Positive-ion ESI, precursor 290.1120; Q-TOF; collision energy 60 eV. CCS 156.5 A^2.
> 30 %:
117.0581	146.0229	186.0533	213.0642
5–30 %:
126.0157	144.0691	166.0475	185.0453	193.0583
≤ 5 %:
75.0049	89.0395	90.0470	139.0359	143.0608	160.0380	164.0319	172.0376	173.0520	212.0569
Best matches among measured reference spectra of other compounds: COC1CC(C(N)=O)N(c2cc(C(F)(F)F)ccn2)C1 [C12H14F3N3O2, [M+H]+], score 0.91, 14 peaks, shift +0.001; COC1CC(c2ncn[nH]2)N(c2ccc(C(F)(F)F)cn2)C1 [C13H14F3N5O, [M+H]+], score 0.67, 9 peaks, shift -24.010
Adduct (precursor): [M+H]+
What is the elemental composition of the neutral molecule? C12H14F3N3O2
Determine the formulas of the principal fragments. 213.0642 C10H8F3N2+; 186.0533 C9H7F3N+; 185.0453 C9H6F3N+; 143.0608 C9H7N2+
Which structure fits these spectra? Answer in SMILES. COC1CC(C(N)=O)N(c2ccc(C(F)(F)F)cn2)C1
What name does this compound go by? (2S,4S)-4-methoxy-1-[5-(trifluoromethyl)pyridin-2-yl]pyrrolidine-2-carboxamide
